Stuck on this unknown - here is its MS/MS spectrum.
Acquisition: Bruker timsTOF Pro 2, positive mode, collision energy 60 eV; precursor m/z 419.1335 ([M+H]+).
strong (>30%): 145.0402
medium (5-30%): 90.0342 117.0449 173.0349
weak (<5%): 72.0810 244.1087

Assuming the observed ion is [M+H]+, M is 419.1335 - 1.0073 = 418.1262 Da.
Candidates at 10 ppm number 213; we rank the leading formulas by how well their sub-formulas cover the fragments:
C15H15FN10O4 +0.1 ppm, 100%
C17H18F4N4O4 -0.5 ppm, 100%
C16H19N8O4P -1.1 ppm, 100%
C17H19ClN8O3 -1.5 ppm, 100%
C20H17F3N4O3 +2.3 ppm, 100%
Explained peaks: C20H17F3N4O3 ties C15H15FN10O4. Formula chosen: C20H17F3N4O3 (+2.3 ppm, RDBE 13).
Peak-by-peak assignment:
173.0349 C9H5N2O2+, loss of C11H13F3N2O
145.0402 C8H5N2O+, loss of C12H13F3N2O2
117.0449 C7H5N2+, loss of C13H13F3N2O3
90.0342 C6H4N+, loss of C14H14F3N3O3
The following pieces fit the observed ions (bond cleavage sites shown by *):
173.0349 *C(=O)c1n[nH]c(=O)c2ccccc12
145.0402 *c1n[nH]c(=O)c2ccccc12
Structure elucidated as CCCN(CC(=O)Nc1ccc(F)c(F)c1F)C(=O)c1n[nH]c(=O)c2ccccc12; its formula is C20H17F3N4O3.
